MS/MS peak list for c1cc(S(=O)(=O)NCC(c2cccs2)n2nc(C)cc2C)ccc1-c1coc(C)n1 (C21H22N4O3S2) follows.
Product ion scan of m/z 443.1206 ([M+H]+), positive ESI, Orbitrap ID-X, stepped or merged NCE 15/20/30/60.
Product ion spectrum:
**tall (above 30% of base peak)** 97.076 [C5H9N2+],125.029 [C6H7NS+],158.060 [C10H8NO+],347.052 [C16H15N2O3S2+]
**medium (5-30%)** 80.049 [C5H6N+],97.010 [C5H5S+],124.021 [C6H6NS+],146.060 [C9H8NO+],159.068 [C10H9NO+],174.055,186.066,222.022 [C10H8NO3S+]
**short (below 5%)** 89.038,117.033,443.121 [C21H23N4O3S2+]
